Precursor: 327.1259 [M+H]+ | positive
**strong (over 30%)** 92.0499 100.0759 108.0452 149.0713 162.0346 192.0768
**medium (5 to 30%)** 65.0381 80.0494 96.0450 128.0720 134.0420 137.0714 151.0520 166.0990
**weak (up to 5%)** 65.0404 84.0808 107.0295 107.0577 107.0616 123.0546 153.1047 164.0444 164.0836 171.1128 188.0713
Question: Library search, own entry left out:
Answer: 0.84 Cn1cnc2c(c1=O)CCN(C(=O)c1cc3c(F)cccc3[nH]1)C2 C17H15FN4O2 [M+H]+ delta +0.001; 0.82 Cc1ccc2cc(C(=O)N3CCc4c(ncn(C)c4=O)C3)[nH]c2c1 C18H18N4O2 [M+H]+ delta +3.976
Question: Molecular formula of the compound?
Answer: C17H15FN4O2
Question: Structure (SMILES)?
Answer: Cn1cnc2c(c1=O)CCN(C(=O)c1cc3cc(F)ccc3[nH]1)C2
Question: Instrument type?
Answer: Bruker timsTOF Pro 2
Question: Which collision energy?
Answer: 40 eV
Question: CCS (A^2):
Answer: 182.1
